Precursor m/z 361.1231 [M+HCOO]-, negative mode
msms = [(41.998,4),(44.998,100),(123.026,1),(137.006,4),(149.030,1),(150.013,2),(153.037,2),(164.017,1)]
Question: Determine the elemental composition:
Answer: C17H20N2O2S
Question: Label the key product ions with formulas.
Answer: 41.998 CNO-
Question: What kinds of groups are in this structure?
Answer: alcohol, urea, thioether, benzene ring
Question: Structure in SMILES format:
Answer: CSc1ccc(C(O)CNC(=O)NCc2ccccc2)cc1
Question: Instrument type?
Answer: Orbitrap ID-X
Question: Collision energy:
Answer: NCE 60
